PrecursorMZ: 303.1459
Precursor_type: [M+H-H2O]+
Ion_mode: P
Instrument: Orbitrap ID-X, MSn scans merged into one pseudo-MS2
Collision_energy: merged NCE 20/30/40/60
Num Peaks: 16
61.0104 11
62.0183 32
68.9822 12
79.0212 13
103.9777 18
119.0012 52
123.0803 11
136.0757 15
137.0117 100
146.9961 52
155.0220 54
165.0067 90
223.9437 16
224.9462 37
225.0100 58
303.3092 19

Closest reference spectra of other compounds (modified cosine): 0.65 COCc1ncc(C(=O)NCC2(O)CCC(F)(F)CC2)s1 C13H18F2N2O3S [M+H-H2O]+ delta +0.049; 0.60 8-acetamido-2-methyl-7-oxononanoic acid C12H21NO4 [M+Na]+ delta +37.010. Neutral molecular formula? C15H20N4O4. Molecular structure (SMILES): Cn1ncc2c(=O)[nH]c(COC(=O)CCC3CCCCO3)nc21.
